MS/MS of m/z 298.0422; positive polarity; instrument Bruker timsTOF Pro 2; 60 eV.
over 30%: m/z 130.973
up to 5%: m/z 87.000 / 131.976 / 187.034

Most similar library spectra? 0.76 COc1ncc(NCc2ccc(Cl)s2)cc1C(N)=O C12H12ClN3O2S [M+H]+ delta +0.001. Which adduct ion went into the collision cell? [M+H]+. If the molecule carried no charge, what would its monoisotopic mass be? 297.0339. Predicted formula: C12H12ClN3O2S. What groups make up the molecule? amide; methoxy; pyridine; thiophene; aryl chloride. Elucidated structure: COc1ncc(NCc2sccc2Cl)cc1C(N)=O. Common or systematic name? 5-{[(3-chlorothiophen-2-yl)methyl]amino}-2-methoxypyridine-3-carboxamide.
